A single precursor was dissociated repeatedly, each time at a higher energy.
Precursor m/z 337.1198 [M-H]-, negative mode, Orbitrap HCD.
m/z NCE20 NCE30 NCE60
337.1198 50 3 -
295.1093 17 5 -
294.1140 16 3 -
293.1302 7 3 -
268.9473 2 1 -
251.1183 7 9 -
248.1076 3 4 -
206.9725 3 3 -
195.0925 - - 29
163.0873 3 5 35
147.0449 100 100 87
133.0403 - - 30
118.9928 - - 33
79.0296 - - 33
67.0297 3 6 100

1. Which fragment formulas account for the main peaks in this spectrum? 295.1093 C17H15N2O3-, 294.1140 C18H16NO3-, 163.0873 C9H11N2O-, 147.0449 C9H7O2-, 133.0403 C7H5N2O-
2. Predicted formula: C19H18N2O4
3. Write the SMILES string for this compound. c1cc(NC(=O)CC)ccc1NC(=O)CC1OC(=O)c2ccccc21
